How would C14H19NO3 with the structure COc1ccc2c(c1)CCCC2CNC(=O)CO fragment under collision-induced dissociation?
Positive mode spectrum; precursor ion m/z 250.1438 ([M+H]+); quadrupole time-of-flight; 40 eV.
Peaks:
Peak m/z	int	assignment
91.0547	20.2	C7H7+
121.0653	42.2	C8H9O+
145.0654	41.9	C10H9O+
146.0730	59.4	C10H10O+
147.0799	40.3	C10H11O+
159.0807	16.3	C11H11O+
160.0891	94.4	C11H12O+
175.1124	100.0	C12H15O+
CCS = 155.6
